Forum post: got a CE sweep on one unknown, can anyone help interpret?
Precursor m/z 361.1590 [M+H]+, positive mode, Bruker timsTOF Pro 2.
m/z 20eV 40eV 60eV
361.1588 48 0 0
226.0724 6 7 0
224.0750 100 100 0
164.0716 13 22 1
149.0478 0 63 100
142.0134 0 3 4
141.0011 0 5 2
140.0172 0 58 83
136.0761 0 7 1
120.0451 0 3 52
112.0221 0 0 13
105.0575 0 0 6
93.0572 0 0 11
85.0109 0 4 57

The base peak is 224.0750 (C11H14NO2S+) when the collision energy is low and 149.0478 (C8H7NO2+) when it is high.
Q: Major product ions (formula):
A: 224.0750 C11H14NO2S+; 164.0716 C9H10NO2+; 149.0478 C8H7NO2+; 140.0172 C6H6NOS+; 120.0451 C7H6NO+; 112.0221 C5H6NS+; 93.0572 C6H7N+
Q: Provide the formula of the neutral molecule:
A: C19H24N2O3S
Q: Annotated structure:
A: COc1ccccc1N(C)C(=O)c1sc(NC(=O)C(C)(C)C)cc1C
Q: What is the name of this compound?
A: 5-(2,2-dimethylpropanamido)-N-(2-methoxyphenyl)-N,3-dimethylthiophene-2-carboxamide
